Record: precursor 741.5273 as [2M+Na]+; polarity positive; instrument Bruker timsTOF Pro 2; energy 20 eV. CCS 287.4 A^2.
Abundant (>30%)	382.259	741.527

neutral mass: 359.2685
formula: C20H33N5O
fragments: 382.259 C20H33N5NaO+
rdbe: 7
